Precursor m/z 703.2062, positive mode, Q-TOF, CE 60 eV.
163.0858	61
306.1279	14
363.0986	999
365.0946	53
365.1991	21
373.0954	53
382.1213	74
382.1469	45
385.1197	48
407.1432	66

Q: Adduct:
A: [2M+Na]+
Q: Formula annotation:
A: C15H20N2O5S
Q: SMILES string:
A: CN1CCN(S(=O)(=O)c2ccc3c(c2)OCCO3)C(C)(C)C1=O
